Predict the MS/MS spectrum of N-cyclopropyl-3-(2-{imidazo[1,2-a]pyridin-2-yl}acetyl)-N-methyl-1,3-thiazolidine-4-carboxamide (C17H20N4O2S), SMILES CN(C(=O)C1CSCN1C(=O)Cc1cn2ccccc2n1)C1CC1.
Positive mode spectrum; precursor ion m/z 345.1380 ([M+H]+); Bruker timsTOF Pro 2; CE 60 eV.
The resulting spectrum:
78.034 (9, C5H4N+), 88.021 (3, C3H6NS+), 105.045 (30, C6H5N2+), 131.061 (100, C8H7N2+), 159.055 (12, C9H7N2O+)
Collision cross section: 177.2
